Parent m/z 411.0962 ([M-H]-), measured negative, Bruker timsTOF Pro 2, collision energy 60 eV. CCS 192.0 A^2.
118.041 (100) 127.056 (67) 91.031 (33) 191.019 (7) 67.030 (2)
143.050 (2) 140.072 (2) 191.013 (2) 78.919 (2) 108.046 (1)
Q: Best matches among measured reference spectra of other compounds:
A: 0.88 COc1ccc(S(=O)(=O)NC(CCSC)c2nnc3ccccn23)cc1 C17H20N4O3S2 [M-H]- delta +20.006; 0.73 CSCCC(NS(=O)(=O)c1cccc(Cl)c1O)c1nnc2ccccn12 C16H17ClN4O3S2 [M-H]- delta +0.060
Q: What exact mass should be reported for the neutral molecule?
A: 412.1028
Q: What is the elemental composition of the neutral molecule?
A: C20H20N4O2S2
Q: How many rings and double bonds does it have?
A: 13
Q: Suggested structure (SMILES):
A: CSCCC(NS(=O)(=O)c1cccc2ccccc12)c1nnc2ccccn12
Q: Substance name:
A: N-[3-(methylsulfanyl)-1-{[1,2,4]triazolo[4,3-a]pyridin-3-yl}propyl]naphthalene-1-sulfonamide
